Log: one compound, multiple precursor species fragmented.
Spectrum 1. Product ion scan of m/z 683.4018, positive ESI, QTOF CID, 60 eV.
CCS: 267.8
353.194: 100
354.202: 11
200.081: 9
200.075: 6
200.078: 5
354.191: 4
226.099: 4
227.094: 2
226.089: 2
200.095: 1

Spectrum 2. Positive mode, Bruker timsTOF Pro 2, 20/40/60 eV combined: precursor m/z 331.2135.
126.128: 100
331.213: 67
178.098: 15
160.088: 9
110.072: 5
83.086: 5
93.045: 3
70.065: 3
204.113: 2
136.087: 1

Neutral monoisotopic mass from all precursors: 330.2063 from 683.4018 as [2M+Na]+; 330.2062 from 331.2135 as [M+H]+.
Formula	C18H26N4O2
Fragments	from the [M+H]+ precursor, 178.098 C9H12N3O+; 160.088 C9H10N3+; 126.128 C8H16N+; 110.072 C5H8N3+; 83.086 C6H11+
Smiles	CC1CCC(C)N1C(C)C(=O)Nc1ccc(NC(=O)C2CC2)nc1
Name	N-{5-[2-(2,5-dimethylpyrrolidin-1-yl)propanamido]pyridin-2-yl}cyclopropanecarboxamide
